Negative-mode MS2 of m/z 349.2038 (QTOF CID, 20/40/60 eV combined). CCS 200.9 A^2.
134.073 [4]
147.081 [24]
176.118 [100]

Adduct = [M-H]-
Formula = C21H26N4O
Fragments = 176.118 C10H14N3-, 134.073 C7H8N3-
Groups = urea, benzene ring, pyridine, pyrrolidine
Smiles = Cc1nc(N2CCCC2)ccc1NC(=O)NC1(C)Cc2ccccc2C1
Name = 3-(2-methyl-2,3-dihydro-1H-inden-2-yl)-1-[2-methyl-6-(pyrrolidin-1-yl)pyridin-3-yl]urea
